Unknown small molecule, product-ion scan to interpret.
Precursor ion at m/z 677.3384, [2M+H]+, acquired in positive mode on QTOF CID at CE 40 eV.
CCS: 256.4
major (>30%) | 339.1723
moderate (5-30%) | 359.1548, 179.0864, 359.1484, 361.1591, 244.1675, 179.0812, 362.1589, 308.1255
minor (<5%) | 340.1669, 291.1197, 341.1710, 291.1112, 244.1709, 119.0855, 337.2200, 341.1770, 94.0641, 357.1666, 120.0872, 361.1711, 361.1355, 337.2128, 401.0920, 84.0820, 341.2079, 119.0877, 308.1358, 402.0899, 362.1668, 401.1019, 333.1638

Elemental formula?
C17H26N2O3S
SMILES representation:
CNS(=O)(=O)C1CCCN(C(=O)CCc2ccc(C)cc2C)C1
